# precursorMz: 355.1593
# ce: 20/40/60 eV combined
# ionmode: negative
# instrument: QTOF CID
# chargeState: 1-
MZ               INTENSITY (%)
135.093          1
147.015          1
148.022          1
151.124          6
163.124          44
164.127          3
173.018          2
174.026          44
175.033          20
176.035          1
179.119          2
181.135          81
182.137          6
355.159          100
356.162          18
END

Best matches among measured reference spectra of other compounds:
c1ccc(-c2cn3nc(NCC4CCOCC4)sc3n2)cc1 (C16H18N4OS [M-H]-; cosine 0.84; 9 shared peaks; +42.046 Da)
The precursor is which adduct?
[M-H]-
Formulas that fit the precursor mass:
C19H24N4OS (-1.4 ppm), C17H31Cl2FO2 (-5.4 ppm), C14H30ClN2O4P (+9.6 ppm); 61 CHNOPSFCl formulas within 10 ppm
Which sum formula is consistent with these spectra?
C19H24N4OS
Propose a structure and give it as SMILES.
OCCC1(CNc2nn3cc(-c4ccccc4)nc3s2)CCCCC1
